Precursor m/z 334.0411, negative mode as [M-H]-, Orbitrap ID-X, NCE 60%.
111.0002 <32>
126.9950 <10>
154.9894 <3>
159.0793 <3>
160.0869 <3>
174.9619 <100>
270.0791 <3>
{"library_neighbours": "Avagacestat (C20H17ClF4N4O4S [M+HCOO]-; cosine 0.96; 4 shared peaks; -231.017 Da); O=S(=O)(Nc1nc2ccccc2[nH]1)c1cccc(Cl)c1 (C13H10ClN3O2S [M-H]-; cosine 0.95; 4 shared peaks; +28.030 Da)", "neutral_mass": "335.0495", "candidate_formulas": "C13H10FN5O3S (-1.4 ppm), C16H9N5O2S (+2.0 ppm), C15H14ClN3O2S (-3.4 ppm); 43 CHNOPSFCl formulas within 5 ppm", "formula": "C15H14ClN3O2S", "precursor_ion": "C15H13ClN3O2S-", "smiles": "Cc1cc2nc(NS(=O)(=O)c3ccc(Cl)cc3)[nH]c2cc1C"}
